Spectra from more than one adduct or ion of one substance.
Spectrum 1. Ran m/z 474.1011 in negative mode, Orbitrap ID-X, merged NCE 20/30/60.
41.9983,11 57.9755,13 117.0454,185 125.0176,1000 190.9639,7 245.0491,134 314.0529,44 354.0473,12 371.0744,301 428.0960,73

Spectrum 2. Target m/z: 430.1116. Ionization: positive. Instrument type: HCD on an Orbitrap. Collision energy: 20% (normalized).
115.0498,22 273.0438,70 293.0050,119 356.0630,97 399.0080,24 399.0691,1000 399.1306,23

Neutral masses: 429.1029 from 474.1011 as [M+HCOO]-; 429.1043 from 430.1116 as [M+H]+.
formula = C18H19N7O2S2
fragments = from the [M+HCOO]- precursor, 428.0960 C18H18N7O2S2-; 371.0744 C16H15N6OS2-; 125.0176 C5H5N2S-
smiles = CNC(=O)NC(=O)CSc1nnc(CSc2ccc(C)nn2)n1-c1ccccc1
